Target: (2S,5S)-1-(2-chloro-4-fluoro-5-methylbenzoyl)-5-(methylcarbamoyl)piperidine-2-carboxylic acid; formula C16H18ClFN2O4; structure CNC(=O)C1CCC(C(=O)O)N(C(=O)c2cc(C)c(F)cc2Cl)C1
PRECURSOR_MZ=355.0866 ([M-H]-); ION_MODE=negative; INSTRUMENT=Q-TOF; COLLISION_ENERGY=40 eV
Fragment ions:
112.0769 ... 396
164.0523 ... 343
176.0516 ... 571
198.0123 ... 999
210.0134 ... 550
216.0824 ... 307
250.0453 ... 337
275.1205 ... 439
Ion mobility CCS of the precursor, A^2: 177.1
